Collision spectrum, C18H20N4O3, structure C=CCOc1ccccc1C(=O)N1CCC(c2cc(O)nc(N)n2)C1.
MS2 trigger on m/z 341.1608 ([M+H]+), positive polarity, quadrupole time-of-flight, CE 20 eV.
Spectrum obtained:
[105.0708, 28] [C8H9+];[133.0294, 79] [C8H5O2+];[133.0659, 67] [C9H9O+];[161.0605, 1000] [C10H9O2+];[179.0934, 23] [C8H11N4O+]
[181.1092, 389] [C8H13N4O+];[207.0884, 375] [C9H11N4O2+];[221.1408, 73];[300.1221, 60] [C15H16N4O3+];[341.1613, 956] [C18H21N4O3+]
